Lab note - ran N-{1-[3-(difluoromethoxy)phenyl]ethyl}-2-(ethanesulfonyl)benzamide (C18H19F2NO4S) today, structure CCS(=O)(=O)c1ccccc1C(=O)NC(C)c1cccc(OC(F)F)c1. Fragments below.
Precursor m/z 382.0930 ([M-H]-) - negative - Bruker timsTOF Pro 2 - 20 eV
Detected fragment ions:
30-100%: 382.094, 169.033
5-30%: 354.062, 290.100, 212.053, 195.012, 162.056, 141.001, 63.963
0-5%: 93.001
Ion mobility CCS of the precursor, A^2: 182.9
